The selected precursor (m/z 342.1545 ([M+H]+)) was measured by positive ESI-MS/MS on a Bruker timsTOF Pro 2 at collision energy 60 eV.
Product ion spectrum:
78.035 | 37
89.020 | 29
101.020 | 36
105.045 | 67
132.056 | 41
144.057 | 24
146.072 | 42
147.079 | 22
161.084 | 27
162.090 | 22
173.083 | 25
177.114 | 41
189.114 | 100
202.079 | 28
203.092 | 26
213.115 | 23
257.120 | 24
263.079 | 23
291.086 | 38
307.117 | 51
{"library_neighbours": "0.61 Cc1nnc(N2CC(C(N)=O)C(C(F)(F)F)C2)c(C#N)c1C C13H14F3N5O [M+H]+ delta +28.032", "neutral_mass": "341.1463", "formula": "C15H18F3N5O", "fragments": "307.117 C15H14F3N4+, 291.086 C14H10F3N4+, 89.020 C4H3F2+", "rdbe": "8", "groups": "amide, nitrile, pyrrolidine, trifluoromethyl", "smiles": "CCc1nnc(N2CC(C(N)=O)C(C(F)(F)F)C2)c(C#N)c1CC"}
